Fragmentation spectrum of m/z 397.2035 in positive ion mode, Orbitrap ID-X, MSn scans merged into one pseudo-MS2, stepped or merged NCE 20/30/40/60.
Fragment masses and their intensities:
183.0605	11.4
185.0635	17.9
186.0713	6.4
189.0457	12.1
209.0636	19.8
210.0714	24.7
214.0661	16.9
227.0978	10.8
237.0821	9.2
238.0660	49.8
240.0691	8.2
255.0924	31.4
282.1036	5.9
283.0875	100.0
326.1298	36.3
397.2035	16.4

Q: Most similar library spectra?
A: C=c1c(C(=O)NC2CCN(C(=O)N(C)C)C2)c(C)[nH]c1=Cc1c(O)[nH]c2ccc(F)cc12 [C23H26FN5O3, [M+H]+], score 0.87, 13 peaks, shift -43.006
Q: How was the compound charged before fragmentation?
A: [M+H]+
Q: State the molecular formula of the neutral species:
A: C21H32O5S
Q: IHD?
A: 6
Q: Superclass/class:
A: Lipids and lipid-like molecules > Steroids and steroid derivatives > Sulfated steroids
Q: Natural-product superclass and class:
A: Terpenoids; Steroids
Q: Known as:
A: pregnenolone sulfate
Q: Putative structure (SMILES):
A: CC(=O)C1CCC2C3CC=C4CC(OS(=O)(=O)O)CCC4(C)C3CCC12C
Q: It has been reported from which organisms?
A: Homo sapiens
